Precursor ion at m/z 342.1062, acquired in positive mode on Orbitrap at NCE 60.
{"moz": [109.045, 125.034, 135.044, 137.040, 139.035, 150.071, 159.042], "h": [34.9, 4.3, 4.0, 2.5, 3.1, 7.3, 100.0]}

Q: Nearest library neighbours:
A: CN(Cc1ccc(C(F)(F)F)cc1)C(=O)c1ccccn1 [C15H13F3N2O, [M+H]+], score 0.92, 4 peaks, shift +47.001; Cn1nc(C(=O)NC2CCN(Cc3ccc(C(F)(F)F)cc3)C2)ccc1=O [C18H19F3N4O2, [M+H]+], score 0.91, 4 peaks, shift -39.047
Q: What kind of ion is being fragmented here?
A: [M+H]+
Q: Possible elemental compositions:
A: C10H20N3O8P (+0.4 ppm), C15H14F3N3O3 (+0.6 ppm), C10H20FN5O3S2 (-0.7 ppm), C13H19N5O2S2 (+2.7 ppm); 40 CHNOPSFCl formulas within 5 ppm
Q: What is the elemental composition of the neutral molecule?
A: C15H14F3N3O3
Q: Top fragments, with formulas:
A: 159.042 C8H6F3+; 150.071 C9H9FN+; 139.035 C8H5F2+; 125.034 C5H5N2O2+; 109.045 C7H6F+
Q: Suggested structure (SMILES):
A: c1c(C(=O)O)cnn1CC(=O)N(C)Cc1ccccc1C(F)(F)F
